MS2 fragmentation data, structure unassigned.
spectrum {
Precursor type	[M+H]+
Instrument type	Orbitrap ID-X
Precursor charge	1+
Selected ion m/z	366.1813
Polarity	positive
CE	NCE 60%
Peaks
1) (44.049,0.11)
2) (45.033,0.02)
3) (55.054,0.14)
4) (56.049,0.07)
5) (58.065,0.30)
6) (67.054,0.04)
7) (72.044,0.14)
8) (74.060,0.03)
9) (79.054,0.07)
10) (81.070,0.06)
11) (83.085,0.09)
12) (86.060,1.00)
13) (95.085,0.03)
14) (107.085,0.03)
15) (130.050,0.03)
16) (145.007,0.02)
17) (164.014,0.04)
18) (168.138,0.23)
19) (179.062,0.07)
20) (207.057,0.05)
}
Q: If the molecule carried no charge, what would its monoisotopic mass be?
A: 365.1751
Q: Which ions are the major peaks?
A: 168.138 C10H18NO+, 86.060 C4H8NO+, 58.065 C3H8N+
Q: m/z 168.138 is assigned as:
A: C10H18NO+
Q: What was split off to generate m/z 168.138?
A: C8H7FN2O3
Q: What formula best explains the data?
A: C18H24FN3O4
Q: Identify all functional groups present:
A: amide; alcohol; urea; benzene ring; morpholine; aryl fluoride
Q: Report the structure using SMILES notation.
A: NC(=O)c1cc(NC(=O)N2CCOCC2C2CCCCC2O)ccc1F
